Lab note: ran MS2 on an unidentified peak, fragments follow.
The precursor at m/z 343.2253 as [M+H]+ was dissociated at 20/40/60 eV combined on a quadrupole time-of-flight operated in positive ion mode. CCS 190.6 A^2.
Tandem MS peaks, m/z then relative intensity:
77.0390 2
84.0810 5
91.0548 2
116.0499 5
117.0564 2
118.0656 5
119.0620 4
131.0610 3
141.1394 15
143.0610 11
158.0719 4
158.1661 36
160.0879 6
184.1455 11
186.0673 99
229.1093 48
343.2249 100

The [M+H]+ assignment implies a neutral mass of 343.2253 - 1.0073 = 342.2180 Da.
Exam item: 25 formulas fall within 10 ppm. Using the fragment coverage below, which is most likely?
C15H27FN6O2 +0.2 ppm, 31%
C17H30F4O2 -0.5 ppm, 40%
C16H31N4O2P -1.3 ppm, 70%
C10H28ClFN10 +2.7 ppm, 79%
C18H26N6O +3.5 ppm, 98%
Result: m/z 184.1455 explained (C9H18N3O+, C18H26N6O); not explained (C10H28ClFN10).
The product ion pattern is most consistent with C18H26N6O (mass error +3.5 ppm, RDBE 9).
Consistent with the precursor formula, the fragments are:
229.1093 C12H13N4O+, loss of C6H14N2
186.0673 C10H8N3O+, loss of C8H19N3
184.1455 C9H18N3O+, loss of C9H9N3
158.1661 C8H20N3+, loss of C10H7N3O
141.1394 C8H17N2+, loss of C10H10N4O
Candidate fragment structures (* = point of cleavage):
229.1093 *CCNC(=O)Nc1ccn(-c2ccccc2)n1
186.0673 *C(=O)Nc1ccn(-c2ccccc2)n1
184.1455 *C(=O)NCCN1CCN(CC)CC1
158.1661 *NCCN1CCN(CC)CC1
Structure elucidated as CCN1CCN(CCNC(=O)Nc2ccn(-c3ccccc3)n2)CC1; its formula is C18H26N6O.
